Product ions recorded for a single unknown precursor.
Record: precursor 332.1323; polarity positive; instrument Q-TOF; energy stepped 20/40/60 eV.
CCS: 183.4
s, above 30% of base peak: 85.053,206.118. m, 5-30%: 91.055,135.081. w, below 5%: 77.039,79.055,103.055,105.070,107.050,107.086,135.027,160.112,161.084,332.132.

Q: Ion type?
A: [M+H]+
Q: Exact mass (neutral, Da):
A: 331.1242
Q: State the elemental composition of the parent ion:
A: C18H22NO3S+
Q: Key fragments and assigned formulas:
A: 206.118 C12H16NO2+; 135.081 C9H11O+; 107.086 C8H11+; 91.055 C7H7+; 85.053 C4H7NO+
Q: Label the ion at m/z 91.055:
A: C7H7+
Q: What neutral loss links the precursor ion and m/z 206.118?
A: C6H6OS
Q: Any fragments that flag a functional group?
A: 91.055 = benzyl/tropylium
Q: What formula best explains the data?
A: C18H21NO3S
Q: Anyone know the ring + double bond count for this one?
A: 9
Q: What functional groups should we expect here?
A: amide; benzene ring
Q: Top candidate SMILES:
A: CCc1ccc(OCC(=O)NCCS(=O)c2ccccc2)cc1
